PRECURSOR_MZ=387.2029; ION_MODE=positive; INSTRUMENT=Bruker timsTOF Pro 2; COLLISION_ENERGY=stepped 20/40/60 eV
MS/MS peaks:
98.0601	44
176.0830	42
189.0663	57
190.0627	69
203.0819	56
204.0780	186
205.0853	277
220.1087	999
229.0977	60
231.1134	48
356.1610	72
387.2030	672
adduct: [M+H]+
precursor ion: C20H27N4O4+
fragments: 356.1610 C19H22N3O4+, 220.1087 C11H14N3O2+, 204.0780 C10H10N3O2+
formula: C20H26N4O4
groups: amide, lactam, pyridine
smiles: Cc1noc2nc(C(C)C)cc(C(=O)NC3CCC(=O)NC3C3CCCO3)c12
name: 3-methyl-N-[6-oxo-2-(oxolan-2-yl)piperidin-3-yl]-6-(propan-2-yl)-[1,2]oxazolo[5,4-b]pyridine-4-carboxamide
